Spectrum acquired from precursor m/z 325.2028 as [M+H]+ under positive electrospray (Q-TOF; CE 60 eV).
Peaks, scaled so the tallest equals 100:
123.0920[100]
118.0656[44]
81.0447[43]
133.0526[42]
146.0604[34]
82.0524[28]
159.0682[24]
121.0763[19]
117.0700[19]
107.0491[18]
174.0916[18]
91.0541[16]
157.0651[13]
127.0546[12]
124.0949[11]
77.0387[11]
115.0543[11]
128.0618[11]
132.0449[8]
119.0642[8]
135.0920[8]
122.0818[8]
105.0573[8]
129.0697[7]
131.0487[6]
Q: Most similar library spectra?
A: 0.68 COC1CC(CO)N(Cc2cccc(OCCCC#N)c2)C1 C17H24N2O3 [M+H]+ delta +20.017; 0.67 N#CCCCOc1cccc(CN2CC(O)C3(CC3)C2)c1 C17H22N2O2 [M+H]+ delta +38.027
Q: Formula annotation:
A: C19H24N4O
Q: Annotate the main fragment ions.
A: 146.0604 C9H8NO+; 123.0920 C7H11N2+; 118.0656 C8H8N+; 82.0524 C4H6N2+; 81.0447 C4H5N2+
Q: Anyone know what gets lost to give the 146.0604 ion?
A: C10H17N3
Q: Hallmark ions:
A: 91.0541 = benzyl/tropylium
Q: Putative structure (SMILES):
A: N#CCCCOc1cccc(CNCC2CCCn3ccnc32)c1
Q: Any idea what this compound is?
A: 4-(3-{[({5H,6H,7H,8H-imidazo[1,2-a]pyridin-8-yl}methyl)amino]methyl}phenoxy)butanenitrile
